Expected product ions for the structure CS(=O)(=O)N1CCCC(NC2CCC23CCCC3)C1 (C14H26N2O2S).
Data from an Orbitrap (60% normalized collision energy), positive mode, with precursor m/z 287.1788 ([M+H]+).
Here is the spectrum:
41.038 = 3 | 55.054 = 5 | 65.038 = 3 | 67.054 = 100 | 81.070 = 8 | 84.080 = 12 | 109.101 = 8 | 162.058 = 4
